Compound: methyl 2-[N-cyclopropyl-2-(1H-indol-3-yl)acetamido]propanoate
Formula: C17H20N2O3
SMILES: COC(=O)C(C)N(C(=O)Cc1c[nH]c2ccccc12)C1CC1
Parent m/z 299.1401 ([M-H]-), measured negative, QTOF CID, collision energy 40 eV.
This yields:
above 30% of base peak | 128.050 [C9H6N-], 156.045 [C10H6NO-], 196.076 [C13H10NO-], 211.050
5-30% | 112.039 [C5H6NO2-], 116.050 [C8H6N-], 128.057, 130.066 [C9H8N-], 142.066 [C10H8N-], 154.067, 155.060 [C10H7N2-], 156.081, 181.051 [C12H7NO-], 182.061 [C12H8NO-], 184.079, 210.054 [C13H8NO2-], 224.059 [C13H8N2O2-], 226.076, 239.081 [C14H11N2O2-], 267.111 [C16H15N2O2-]
